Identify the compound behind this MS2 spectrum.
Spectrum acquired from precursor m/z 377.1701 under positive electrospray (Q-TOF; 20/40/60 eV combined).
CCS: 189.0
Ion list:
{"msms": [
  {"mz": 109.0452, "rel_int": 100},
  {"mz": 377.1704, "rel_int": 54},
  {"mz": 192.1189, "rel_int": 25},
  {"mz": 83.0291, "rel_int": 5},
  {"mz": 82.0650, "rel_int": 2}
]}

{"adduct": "[M+H]+", "neutral_mass": "376.1621", "precursor_ion": "C20H26FN2O2S+", "diagnostic_ions": "109.0452 = fluorobenzyl", "formula": "C20H25FN2O2S", "groups": "tertiary amine, sulfonamide, benzene ring, piperidine, aryl fluoride", "smiles": "CCc1ccc(S(=O)(=O)NC2CCN(Cc3ccccc3F)CC2)cc1"}
